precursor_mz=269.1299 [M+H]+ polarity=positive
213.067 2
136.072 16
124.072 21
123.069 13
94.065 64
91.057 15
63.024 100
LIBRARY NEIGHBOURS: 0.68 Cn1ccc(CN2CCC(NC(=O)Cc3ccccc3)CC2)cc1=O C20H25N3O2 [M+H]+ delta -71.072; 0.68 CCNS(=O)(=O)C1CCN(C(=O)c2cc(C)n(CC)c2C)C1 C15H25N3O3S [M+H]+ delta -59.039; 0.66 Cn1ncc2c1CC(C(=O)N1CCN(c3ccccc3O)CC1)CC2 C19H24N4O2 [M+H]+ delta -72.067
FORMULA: C13H17FN2O3
FRAGMENTS: 94.065 C6H8N+, 91.057 C4H8FO+
NAME: [(2S,4S)-4-fluoro-1-(2-methoxy-6-methylpyridine-4-carbonyl)pyrrolidin-2-yl]methanol
SMILES: N1(C(=O)c2cc(C)nc(OC)c2)CC(F)CC1CO
INSTRUMENT: Bruker timsTOF Pro 2
COLLISION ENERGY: 60 eV
CCS: 161.3
